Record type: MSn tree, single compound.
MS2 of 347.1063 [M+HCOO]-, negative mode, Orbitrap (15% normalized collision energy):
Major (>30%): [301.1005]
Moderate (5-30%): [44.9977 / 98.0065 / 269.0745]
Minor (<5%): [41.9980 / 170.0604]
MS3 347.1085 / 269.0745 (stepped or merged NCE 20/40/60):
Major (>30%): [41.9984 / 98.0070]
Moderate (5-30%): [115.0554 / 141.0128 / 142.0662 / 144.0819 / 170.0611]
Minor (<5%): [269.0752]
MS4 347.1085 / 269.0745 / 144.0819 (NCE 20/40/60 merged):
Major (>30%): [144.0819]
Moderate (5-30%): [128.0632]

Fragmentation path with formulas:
C17H19N2O4S-, minus C2H6O3 gives C15H13N2OS-, minus C5H3NOS gives C10H10N-
{"formula": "C16H18N2O2S", "smiles": "COC1(CNC(=O)Nc2cccs2)Cc2ccccc2C1"}
